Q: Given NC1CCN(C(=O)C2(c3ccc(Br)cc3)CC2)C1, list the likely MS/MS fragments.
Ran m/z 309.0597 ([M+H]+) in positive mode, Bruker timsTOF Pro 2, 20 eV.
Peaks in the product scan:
Major [> 30 %] | 116.063 [C9H8+],194.981 [C9H8Br+],222.976 [C10H8BrO+],309.060 [C14H18BrN2O+]
Moderate [5–30 %] | 281.065 [C13H18BrN2+]
Minor [≤ 5 %] | 87.092 [C4H11N2+],115.055 [C9H7+]
CCS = 163.2
